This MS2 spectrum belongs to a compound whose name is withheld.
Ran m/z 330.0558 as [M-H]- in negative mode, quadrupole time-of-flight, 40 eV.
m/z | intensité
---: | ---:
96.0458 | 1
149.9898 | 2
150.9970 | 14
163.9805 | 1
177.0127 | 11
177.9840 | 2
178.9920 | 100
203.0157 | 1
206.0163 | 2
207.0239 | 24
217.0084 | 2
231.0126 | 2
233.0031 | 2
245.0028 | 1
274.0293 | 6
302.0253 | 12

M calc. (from [M-H]-): 330.0558 + 1.0073 = 331.0631 Da
Formula: C15H13N3O4S, +1.2 ppm, RDBE 11 (one of 77 candidates at 10 ppm).
The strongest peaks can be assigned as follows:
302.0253 C13H8N3O4S-, loss of ethylene (C2H4)
274.0293 C12H8N3O3S-, loss of C3H4O
207.0239 C9H7N2O2S-, loss of C6H5NO2
178.9920 C7H3N2O2S-, loss of C8H9NO2
177.0127 C8H5N2OS-, loss of C7H7NO3
150.9970 C6H3N2OS-, loss of C9H9NO3
Fragments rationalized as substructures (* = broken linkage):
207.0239 *Nc1nc2cc3c(cc2s1)OCCO3
Answer: C15H13N3O4S, Cc1noc(C)c1C(=O)Nc1nc2cc3c(cc2s1)OCCO3
